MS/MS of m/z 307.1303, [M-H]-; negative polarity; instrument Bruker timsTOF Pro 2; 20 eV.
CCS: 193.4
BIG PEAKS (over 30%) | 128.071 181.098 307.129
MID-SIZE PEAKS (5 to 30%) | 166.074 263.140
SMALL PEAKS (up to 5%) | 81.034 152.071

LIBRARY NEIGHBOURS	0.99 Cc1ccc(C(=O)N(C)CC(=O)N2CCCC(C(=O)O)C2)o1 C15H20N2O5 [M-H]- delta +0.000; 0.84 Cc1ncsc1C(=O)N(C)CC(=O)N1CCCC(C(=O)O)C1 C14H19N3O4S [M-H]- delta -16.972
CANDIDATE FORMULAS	C14H26FO2PS (+0.2 ppm), C15H26ClFOS (-0.4 ppm), C15H20N2O5 (+1.2 ppm), C16H16N6O (-3.2 ppm); 34 CHNOPSFCl formulas within 10 ppm
FORMULA	C15H20N2O5
RDBE	7
SMILES	C(C(=O)N1CCCC(C(=O)O)C1)N(C)C(=O)c1occc1C
